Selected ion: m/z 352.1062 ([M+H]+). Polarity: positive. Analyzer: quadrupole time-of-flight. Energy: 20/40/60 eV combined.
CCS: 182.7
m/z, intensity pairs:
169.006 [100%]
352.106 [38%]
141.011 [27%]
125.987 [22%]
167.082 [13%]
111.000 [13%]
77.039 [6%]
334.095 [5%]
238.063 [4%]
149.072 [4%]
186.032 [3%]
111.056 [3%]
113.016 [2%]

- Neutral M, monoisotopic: 351.0986
- What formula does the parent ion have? C16H19ClN3O4+
- Which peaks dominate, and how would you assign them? 169.006 C8H6ClO2+, 167.082 C8H11N2O2+, 141.011 C7H6ClO+, 111.000 C6H4Cl+, 77.039 C6H5+
- Structurally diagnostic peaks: 77.039 = phenyl
- Identify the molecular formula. C16H18ClN3O4
- Compute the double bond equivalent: 9
- Enter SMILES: COc1cc(Cl)cc(C(=O)NC2COCC2Oc2cnn(C)c2)c1
